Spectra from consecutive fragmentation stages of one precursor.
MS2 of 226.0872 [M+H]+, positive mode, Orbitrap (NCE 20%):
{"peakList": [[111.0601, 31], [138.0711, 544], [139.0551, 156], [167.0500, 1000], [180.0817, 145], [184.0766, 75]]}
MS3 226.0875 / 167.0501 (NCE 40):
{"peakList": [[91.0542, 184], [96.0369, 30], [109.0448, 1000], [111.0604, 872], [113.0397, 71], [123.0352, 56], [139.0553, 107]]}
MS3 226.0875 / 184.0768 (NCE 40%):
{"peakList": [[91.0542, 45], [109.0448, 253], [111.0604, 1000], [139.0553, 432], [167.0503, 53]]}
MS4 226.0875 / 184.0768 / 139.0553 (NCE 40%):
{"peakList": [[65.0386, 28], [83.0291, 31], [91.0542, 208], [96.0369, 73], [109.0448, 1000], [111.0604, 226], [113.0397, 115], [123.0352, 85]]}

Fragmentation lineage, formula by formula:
C11H13FNO3+, minus C2H5NO gives C9H8FO2+
C11H13FNO3+, minus C2H2O gives C9H11FNO2+, minus CH3NO gives C8H8FO+
Formula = C11H12FNO3
Smiles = CC(=O)NC(C(=O)O)c1ccc(F)c(C)c1
Name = 2-acetamido-2-(4-fluoro-3-methylphenyl)acetic acid
